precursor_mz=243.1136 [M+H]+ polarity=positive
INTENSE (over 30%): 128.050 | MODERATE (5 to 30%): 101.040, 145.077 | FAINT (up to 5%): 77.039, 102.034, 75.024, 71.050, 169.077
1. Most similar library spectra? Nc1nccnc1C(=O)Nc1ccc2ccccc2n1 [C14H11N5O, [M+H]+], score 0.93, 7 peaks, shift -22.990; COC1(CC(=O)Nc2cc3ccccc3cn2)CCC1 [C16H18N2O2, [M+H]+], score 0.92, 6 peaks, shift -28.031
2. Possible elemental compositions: C7H14N8S (+0.5 ppm), C14H14N2O2 (+3.3 ppm), C7H11FN8O (+9.7 ppm); 17 CHNOPSFCl formulas within 10 ppm
3. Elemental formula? C14H14N2O2
4. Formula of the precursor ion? C14H15N2O2+
5. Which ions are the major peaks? 145.077 C9H9N2+; 128.050 C9H6N+; 77.039 C6H5+
6. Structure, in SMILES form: O1CCCC1C(=O)Nc1ccc2ccccc2n1
7. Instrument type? Bruker timsTOF Pro 2
8. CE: 60 eV
9. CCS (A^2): 153.0
